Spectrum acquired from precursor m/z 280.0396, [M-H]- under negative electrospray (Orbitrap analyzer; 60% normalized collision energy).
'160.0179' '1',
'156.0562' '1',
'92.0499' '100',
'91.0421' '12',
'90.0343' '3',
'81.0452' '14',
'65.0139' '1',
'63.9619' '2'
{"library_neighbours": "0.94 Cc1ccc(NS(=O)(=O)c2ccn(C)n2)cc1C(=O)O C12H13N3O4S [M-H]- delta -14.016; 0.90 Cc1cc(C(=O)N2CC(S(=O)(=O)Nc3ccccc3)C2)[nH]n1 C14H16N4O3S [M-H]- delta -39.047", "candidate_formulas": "C9H13F2N3OS2 (+0.2 ppm), C11H11N3O4S (-0.5 ppm), C10H13ClFNO5 (+0.9 ppm), C12H4FN7O (+2.6 ppm), C7H14ClF2NO6 (-3.2 ppm); 24 CHNOPSFCl formulas within 5 ppm", "formula": "C11H11N3O4S", "fragments": "92.0499 C6H6N-, 91.0421 C6H5N-, 81.0452 C4H5N2-", "smiles": "Cn1ccc(S(=O)(=O)Nc2cccc(C(=O)O)c2)n1"}
